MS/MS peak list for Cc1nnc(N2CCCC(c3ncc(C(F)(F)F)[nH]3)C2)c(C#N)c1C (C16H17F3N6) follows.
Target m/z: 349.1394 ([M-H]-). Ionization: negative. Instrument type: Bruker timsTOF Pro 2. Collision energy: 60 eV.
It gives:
strong (>30%): 87.9994 147.0669 [C7H7N4-] 148.0251 [C5H3F3N2-] 161.0322 [C6H4F3N2-]
medium (5-30%): 117.0451 [C7H5N2-] 120.0560 [C6H6N3-] 135.0174 [C4H2F3N2-] 149.0529 [C8H6FN2-] 161.0835 [C8H9N4-] 174.0419 [C7H5F3N2-] 187.0491 [C8H6F3N2-] 188.0446 [C7H5F3N3-] 189.0667 216.0752 [C9H9F3N3-] 332.1121 [C16H13F3N5-]
weak (<5%): 106.0398 173.0217 234.0765 [C13H8N5-] 262.1094 [C15H12N5-] 292.1037
